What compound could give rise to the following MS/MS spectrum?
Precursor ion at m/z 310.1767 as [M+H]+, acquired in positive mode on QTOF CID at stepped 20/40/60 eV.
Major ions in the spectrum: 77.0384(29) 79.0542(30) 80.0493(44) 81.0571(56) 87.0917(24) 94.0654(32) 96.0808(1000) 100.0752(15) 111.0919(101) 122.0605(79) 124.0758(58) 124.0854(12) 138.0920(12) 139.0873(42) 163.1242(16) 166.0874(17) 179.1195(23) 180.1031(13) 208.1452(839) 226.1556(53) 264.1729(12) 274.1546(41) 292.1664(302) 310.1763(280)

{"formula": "C15H23N3O4", "smiles": "CC(C)c1noc(CC2(O)CCCN(C(=O)C3(O)CC3)C2)n1"}
